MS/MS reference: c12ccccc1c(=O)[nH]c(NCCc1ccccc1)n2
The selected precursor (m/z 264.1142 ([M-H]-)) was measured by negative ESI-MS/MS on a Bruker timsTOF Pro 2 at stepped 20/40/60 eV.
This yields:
|m/z|Relative|label|
|:-:|:-:|:-:|
|160.051|100|C8H6N3O-|
|117.046|22|C7H5N2-|
|264.114|8|C16H14N3O-|
|142.041|7|C8H4N3-|
|115.029|2|C7H3N2-|
